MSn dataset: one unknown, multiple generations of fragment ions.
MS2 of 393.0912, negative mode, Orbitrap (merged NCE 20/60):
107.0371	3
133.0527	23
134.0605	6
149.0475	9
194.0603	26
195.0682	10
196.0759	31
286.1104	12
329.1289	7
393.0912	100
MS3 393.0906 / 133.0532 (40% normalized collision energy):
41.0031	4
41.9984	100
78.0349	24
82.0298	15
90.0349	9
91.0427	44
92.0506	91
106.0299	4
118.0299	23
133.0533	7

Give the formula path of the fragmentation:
C21H17N2O4S-, minus C13H10NO3S gives C8H7NO-
Adduct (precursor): [M-H]-
What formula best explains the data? C21H18N2O4S
In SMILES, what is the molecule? CC(=O)Nc1ccc(S(=O)(=O)Nc2ccc(C(=O)c3ccccc3)cc2)cc1
